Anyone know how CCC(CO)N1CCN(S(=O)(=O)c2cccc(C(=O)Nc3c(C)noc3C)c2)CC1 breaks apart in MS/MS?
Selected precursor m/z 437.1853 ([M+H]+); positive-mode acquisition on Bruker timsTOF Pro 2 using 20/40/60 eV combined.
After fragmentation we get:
83.0611/19[C4H7N2+] 84.0685/7[C4H8N2+] 85.0770/7[C4H9N2+] 98.0971/5[C6H12N+] 105.0340/2[C7H5O+] 125.1081/2[C7H13N2+] 127.1235/59[C7H15N2+] 155.1183/5[C8H15N2O+] 253.0647/12 322.1226/2[C15H20N3O3S+] 325.1222/7[C15H21N2O4S+] 394.1800/2 396.1609/2 437.1867/100[C20H29N4O5S+]
Collision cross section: 195.0
